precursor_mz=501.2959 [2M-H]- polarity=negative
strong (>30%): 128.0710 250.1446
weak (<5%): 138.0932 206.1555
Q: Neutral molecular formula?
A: C14H21NO3
Q: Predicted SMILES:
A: CC1(C(=O)O)CCN(C(=O)CC2=CCCCC2)C1
Q: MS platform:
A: Bruker timsTOF Pro 2
Q: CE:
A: 40 eV
Q: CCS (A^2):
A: 224.8
